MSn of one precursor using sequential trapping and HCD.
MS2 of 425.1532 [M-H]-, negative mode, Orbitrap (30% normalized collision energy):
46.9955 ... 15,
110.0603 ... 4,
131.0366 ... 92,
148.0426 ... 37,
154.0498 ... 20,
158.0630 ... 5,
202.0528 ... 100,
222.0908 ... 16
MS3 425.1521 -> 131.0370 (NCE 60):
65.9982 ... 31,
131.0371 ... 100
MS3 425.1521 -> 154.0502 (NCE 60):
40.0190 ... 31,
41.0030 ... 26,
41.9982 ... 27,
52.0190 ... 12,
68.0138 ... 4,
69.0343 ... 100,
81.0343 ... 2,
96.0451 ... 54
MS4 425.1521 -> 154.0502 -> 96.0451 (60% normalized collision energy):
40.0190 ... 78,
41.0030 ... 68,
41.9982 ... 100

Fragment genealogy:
C23H25N2O4S- -(C15H20NO3S)-> C8H5NO-
C23H25N2O4S- -(C16H17NOS)-> C7H8NO3- -(C2H2O2)-> C5H6NO-
{"formula": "C23H26N2O4S", "smiles": "c1(COc2ccc3ccn(CCC(=O)NC(CCSC)C(=O)O)c3c2)ccccc1"}
